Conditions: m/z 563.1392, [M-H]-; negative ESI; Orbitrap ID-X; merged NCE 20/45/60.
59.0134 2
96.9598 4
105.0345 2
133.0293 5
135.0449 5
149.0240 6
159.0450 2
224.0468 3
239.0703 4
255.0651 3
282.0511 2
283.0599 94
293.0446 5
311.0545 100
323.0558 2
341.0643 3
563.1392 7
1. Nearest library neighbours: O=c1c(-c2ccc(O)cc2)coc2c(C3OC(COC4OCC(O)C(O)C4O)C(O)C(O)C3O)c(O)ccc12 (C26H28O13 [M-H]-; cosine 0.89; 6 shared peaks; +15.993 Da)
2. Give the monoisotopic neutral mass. 564.1479
3. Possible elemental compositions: C15H36Cl2FN6O7PS (0.0 ppm), C19H37Cl2F3N2O5S2 (-1.5 ppm), C15H29F4N4O12P (+1.6 ppm), C26H28O14 (-2.5 ppm), C15H30ClF5N8O3S2 (-4.6 ppm); 386 CHNOPSFCl formulas within 5 ppm
4. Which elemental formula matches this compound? C26H28O14
5. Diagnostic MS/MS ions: 59.0134 = acetate or sugar cross-ring ion
6. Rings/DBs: 13
7. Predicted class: Isoflavonoids / Isoflavonoid C-glycosides
8. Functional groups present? phenol; alcohol; glycoside; benzene ring
9. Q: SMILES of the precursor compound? O=c1c(-c2ccc(O)cc2)coc2c(C3OC(CO)C(O)C(OC4OCC(O)C(O)C4O)C3O)c(O)cc(O)c12
